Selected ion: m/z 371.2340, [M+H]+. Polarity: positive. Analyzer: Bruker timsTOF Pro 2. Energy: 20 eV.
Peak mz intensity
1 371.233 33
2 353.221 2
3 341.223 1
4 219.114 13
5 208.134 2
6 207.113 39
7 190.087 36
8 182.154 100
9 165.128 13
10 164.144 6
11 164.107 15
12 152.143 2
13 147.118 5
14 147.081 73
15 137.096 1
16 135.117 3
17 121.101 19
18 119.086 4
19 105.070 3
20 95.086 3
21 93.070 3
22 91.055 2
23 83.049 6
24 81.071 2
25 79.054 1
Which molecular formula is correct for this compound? C22H30N2O3. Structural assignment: C1CC(C2N(C(=O)NCCc3ccc4c(c3)CCO4)CC23CCC3)CCO1.
